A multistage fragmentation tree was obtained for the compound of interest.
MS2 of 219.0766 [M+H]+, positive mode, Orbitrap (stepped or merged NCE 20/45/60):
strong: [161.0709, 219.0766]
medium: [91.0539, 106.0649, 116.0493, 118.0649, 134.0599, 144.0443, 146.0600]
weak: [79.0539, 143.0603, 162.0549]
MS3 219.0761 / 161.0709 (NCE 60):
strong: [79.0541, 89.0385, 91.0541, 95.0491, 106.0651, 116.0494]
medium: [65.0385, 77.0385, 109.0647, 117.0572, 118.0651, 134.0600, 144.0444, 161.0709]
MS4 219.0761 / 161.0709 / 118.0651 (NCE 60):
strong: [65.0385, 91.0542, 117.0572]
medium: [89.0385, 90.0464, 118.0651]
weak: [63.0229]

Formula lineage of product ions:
C11H11N2O3+, minus C2H2O2 gives C9H9N2O+, minus CHNO gives C8H8N+
Q: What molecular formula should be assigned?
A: C11H10N2O3
Q: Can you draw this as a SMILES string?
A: c1cc(C)c2ncn(CC(=O)O)c(=O)c2c1
